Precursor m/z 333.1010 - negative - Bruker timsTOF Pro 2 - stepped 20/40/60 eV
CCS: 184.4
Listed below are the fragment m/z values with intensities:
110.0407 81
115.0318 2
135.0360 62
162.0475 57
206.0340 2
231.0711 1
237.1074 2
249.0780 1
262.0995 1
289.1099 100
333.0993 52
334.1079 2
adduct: [M-H]-
formula: C15H15FN4O4
groups: carboxylic acid; amide; benzene ring; morpholine; aryl fluoride
smiles: O=C(O)CC1COCCN1C(=O)c1cnn(-c2ccc(F)cc2)n1
